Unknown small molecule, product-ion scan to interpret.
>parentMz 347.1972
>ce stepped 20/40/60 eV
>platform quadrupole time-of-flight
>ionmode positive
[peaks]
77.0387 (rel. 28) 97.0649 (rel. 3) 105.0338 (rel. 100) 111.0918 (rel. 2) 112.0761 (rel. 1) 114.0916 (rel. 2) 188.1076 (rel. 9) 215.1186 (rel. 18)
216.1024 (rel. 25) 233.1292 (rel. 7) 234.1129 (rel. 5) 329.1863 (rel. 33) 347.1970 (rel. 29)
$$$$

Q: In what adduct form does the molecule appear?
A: [M+H]+
Q: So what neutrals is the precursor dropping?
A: H2O (water) to 329.1863
Q: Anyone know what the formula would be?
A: C19H26N2O4
Q: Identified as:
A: 1-benzoyl-N-[4-(hydroxymethyl)oxan-4-yl]piperidine-3-carboxamide
Q: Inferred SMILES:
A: O=C(NC1(CO)CCOCC1)C1CCCN(C(=O)c2ccccc2)C1
